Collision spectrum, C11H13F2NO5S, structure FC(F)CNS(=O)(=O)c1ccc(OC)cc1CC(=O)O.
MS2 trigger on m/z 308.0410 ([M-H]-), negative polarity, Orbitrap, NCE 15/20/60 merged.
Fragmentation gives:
264.0509 100 C10H12F2NO3S-
64.9698 16 HO2S-
122.0368 16 C7H6O2-
106.0419 9 C7H6O-
134.0606 7
63.9619 7 O2S-
170.0037 3
121.0290 2 C7H5O2-
